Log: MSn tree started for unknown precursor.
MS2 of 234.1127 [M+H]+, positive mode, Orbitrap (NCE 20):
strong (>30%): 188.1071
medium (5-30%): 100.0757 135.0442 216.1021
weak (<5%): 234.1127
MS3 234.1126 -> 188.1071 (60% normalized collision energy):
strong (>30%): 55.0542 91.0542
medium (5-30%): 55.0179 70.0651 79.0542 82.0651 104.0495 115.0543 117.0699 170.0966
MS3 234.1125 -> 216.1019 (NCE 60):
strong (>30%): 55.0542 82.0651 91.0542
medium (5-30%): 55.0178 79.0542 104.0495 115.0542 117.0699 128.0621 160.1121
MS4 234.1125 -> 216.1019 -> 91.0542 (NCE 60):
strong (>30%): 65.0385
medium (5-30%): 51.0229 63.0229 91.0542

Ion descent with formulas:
C13H16NO3+ -(CH2O2)-> C12H14NO+
C13H16NO3+ -(H2O)-> C13H14NO2+ -(C6H7NO2)-> C7H7+
Which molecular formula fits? C13H15NO3. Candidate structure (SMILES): O=C(O)C(c1ccccc1)N1CCCCC1=O.
